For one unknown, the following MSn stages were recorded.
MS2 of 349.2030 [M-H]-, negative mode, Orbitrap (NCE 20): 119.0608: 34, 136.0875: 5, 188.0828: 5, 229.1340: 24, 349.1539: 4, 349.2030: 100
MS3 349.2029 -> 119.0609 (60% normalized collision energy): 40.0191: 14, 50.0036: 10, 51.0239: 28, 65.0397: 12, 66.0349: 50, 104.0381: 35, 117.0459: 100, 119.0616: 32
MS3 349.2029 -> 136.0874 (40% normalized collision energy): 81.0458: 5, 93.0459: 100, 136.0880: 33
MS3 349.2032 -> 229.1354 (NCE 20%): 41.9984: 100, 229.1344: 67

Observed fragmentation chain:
C21H25N4O- -(C14H18N2O)-> C7H7N2-
C21H25N4O- -(C14H15NO)-> C7H10N3-
C21H25N4O- -(C7H8N2)-> C14H17N2O-
Question: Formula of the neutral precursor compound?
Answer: C21H26N4O
Question: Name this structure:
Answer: 1-(4,5,6,7-tetrahydro-1H-1,3-benzodiazol-5-yl)-3-{tricyclo[8.2.1.0,3,8]trideca-3,5,7-trien-13-yl}urea
Question: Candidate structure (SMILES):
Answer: N(C(=O)NC1CCc2nc[nH]c2C1)C1C2CCC1Cc1ccccc1C2
